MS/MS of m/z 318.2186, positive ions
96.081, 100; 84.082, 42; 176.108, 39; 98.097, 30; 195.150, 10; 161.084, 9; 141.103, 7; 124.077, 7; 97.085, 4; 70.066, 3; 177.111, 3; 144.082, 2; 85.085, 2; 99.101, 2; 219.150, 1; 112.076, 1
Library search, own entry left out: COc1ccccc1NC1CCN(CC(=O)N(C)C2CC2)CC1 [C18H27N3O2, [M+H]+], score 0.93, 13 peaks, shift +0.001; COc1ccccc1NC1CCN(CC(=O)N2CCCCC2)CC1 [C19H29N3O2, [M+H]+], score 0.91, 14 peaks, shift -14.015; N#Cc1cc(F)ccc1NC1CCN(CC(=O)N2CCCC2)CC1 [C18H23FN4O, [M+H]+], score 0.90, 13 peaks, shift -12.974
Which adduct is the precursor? [M+H]+
Elemental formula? C18H27N3O2
Parent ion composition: C18H28N3O2+
Annotate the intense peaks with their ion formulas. 176.108 C11H14NO+, 96.081 C6H10N+, 84.082 C5H10N+
Detected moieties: amide, methoxy, tertiary amine, aniline nitrogen, benzene ring, piperidine, pyrrolidine
Compound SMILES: COc1ccccc1NC1CCN(CC(=O)N2CCCC2)CC1
Which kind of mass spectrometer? Bruker timsTOF Pro 2
Collision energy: 40 eV
